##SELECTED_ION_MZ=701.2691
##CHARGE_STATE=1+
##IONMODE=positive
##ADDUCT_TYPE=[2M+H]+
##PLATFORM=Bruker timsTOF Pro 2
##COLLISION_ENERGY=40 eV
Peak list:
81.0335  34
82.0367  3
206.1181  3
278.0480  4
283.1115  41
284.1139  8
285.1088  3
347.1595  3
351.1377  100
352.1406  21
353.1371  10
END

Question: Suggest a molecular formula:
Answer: C17H22N2O4S
Question: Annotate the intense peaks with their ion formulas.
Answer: 278.0480 C13H12NO4S+, 81.0335 C5H5O+
Question: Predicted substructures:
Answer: amide, sulfonamide, benzene ring, furan
Question: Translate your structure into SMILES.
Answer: CCN(CC)C(=O)c1cc(S(=O)(=O)NCc2ccco2)ccc1C
